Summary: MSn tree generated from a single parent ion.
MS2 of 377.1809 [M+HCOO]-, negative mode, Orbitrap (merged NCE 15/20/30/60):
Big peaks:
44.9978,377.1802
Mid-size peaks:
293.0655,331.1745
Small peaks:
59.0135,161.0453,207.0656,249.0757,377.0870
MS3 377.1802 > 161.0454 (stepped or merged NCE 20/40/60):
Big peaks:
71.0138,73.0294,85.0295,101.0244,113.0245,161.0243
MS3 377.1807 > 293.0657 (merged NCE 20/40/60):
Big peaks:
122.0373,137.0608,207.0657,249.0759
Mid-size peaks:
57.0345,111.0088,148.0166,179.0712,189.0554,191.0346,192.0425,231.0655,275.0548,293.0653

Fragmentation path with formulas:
C17H29O9- -(C11H20O4)-> C6H9O5-
Molecular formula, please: C16H28O7
Common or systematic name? (1R,4S,6R)-1,3,3-Trimethyl-2-oxabicyclo[2.2.2]oct-6-yl beta-D-glucopyranoside
Q: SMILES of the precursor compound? CC1(C)OC2(C)CCC1CC2OC1OC(CO)C(O)C(O)C1O
What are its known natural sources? Atractylodes lancea, Atractylodes japonica, Salvia officinalis, Salvia bucharica
